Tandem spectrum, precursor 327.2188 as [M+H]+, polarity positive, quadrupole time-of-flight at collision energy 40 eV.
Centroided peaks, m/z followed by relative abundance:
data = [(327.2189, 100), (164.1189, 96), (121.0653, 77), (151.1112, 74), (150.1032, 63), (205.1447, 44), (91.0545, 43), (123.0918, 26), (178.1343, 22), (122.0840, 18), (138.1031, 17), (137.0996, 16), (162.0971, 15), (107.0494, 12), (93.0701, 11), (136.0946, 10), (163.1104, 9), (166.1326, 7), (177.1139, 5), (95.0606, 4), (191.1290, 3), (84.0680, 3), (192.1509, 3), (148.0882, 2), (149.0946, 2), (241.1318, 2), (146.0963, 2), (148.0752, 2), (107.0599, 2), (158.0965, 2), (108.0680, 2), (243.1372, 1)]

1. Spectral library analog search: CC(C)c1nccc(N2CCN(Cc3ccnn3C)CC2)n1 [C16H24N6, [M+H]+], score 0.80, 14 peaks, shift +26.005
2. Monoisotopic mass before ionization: 326.2107
3. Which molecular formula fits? C19H26N4O
4. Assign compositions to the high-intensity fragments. 205.1447 C11H17N4+; 178.1343 C10H16N3+; 164.1189 C9H14N3+; 150.1032 C8H12N3+; 123.0918 C7H11N2+; 122.0840 C7H10N2+; 121.0653 C8H9O+; 91.0545 C7H7+
5. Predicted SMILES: COc1ccccc1CN1CCN(c2ccnc(C(C)C)n2)CC1
6. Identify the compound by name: 4-{4-[(2-methoxyphenyl)methyl]piperazin-1-yl}-2-(propan-2-yl)pyrimidine
